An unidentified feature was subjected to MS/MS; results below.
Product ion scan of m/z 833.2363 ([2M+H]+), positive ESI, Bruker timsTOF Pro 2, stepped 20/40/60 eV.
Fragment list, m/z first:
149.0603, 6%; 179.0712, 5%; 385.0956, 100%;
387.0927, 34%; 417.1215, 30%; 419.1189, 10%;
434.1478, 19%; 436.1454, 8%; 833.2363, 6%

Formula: C21H21ClN2O5
Rdbe: 12
Groups: ester; amide; lactam; methoxy; benzene ring; aryl chloride
Name: methyl 5-({[4-chloro-3-(2-oxopyrrolidin-1-yl)phenyl]formamido}methyl)-2-methoxybenzoate
Smiles: COC(=O)c1cc(CNC(=O)c2ccc(Cl)c(N3CCCC3=O)c2)ccc1OC
